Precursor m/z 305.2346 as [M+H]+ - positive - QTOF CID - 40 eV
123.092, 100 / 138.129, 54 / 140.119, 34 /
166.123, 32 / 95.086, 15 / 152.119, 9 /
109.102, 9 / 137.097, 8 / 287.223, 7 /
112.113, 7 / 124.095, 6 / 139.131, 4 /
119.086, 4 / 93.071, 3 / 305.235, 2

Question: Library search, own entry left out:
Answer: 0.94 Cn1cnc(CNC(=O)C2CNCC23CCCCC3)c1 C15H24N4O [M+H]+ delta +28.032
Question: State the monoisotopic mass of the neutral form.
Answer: 304.2263
Question: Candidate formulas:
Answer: C16H33ClN2O (-2.7 ppm), C17H28N4O (+3.3 ppm), C17H36S2 (+4.9 ppm), C14H32N4OS (-7.8 ppm); 8 CHNOPSFCl formulas within 10 ppm
Question: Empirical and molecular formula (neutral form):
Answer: C17H28N4O
Question: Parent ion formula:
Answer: C17H29N4O+
Question: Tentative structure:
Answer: Cc1cc(CCNC(=O)C2CNCC23CCCCC3)nn1C
